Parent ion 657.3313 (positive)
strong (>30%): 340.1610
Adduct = [2M+Na]+
Formula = C15H22F3N3O
Precursor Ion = C30H44F6N6NaO2+
Instrument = Bruker timsTOF Pro 2
Collision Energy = 20 eV
Ccs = 255.2
